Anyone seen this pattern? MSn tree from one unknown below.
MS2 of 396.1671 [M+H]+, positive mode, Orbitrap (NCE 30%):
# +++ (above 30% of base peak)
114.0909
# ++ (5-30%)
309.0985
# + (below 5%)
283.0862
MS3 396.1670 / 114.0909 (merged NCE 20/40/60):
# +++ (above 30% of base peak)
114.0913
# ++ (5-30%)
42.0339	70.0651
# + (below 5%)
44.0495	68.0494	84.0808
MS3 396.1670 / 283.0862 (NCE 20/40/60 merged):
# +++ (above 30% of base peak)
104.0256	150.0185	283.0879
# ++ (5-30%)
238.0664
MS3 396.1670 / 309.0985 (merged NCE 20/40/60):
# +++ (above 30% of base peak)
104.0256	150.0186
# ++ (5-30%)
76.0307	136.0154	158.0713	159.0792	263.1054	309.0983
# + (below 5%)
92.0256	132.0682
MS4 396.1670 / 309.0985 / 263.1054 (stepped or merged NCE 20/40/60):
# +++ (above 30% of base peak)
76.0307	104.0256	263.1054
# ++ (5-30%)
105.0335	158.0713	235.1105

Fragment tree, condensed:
C20H22N5O4+, minus C14H10N4O3 gives C6H12NO+
C20H22N5O4+, minus C4H9NO gives C16H13N4O3+, minus NO2 gives C16H13N3O+
FORMULA: C20H21N5O4
CLASS: Organoheterocyclic compounds > Benzimidazoles
SMILES: O=C(Nc1nc2ccccc2n1CCN1CCOCC1)c1cccc([N+](=O)[O-])c1
NAME: IRAK-1-4 Inhibitor I
